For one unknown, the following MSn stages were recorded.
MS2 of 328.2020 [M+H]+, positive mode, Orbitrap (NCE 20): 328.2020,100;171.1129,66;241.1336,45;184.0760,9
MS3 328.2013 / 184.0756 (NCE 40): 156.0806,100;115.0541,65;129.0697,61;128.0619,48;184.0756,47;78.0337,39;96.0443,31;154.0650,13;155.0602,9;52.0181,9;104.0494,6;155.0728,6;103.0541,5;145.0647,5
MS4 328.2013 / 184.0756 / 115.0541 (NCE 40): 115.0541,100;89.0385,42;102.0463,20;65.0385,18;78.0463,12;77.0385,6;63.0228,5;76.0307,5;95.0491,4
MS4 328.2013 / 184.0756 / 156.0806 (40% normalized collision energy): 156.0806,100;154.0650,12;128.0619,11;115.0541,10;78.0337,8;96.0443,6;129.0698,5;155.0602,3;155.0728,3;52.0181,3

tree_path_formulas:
C19H26N3O2+, minus C7H16N2O gives C12H10NO+, minus CO gives C11H10N+
- What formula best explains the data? C19H25N3O2
- Putative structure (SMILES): Cn1cc(-c2ccccc2)cc1C(=O)NCCCN1CCOCC1
- Which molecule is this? 1-METHYL-N-[3-(MORPHOLIN-4-YL)PROPYL]-4-PHENYL-1H-PYRROLE-2-CARBOXAMIDE
